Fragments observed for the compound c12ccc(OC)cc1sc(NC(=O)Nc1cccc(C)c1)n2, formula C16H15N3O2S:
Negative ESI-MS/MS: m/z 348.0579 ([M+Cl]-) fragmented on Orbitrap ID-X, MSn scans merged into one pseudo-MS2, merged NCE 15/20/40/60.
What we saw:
large (> 30 %): m/z 57.976; 164.005; 179.028 [C8H7N2OS-]
medium (5–30 %): m/z 312.080 [C16H14N3O2S-]
small (≤ 5 %): m/z 130.017
